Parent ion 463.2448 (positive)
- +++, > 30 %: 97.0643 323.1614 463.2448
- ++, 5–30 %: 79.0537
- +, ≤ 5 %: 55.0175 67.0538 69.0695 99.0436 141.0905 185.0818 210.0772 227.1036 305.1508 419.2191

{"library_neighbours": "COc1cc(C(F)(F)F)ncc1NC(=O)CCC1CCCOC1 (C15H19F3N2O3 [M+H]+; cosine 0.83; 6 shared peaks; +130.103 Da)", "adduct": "[M+H]+", "neutral_mass": "462.2379", "formula": "C25H30N6O3", "fragments": "323.1614 C17H19N6O+; 97.0643 C6H9O+; 79.0537 C6H7+", "smiles": "Nc1ccc(-c2nc(N3CC4CCC(C3)O4)c3cnn(C4CCC5(CC4)OCCO5)c3n2)cc1", "instrument": "Orbitrap ID-X", "collision_energy": "NCE 20/60 merged"}
